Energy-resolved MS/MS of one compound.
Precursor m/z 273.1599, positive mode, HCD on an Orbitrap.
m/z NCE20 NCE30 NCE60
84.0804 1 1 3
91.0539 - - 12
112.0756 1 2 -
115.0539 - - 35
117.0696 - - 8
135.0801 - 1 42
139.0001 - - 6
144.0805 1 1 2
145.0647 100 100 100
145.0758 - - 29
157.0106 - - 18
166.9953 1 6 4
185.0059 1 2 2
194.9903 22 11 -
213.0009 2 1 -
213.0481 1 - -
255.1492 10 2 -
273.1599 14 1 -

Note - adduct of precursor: [M+H]+. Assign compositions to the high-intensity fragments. 145.0758 C9H9N2+, 145.0647 C10H9O+, 115.0539 C9H7+, 91.0539 C7H7+. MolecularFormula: C16H20N2O2. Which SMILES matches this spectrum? N(C(=O)c1ccc2c(c1)CCC2)C1CCCCNC1=O.
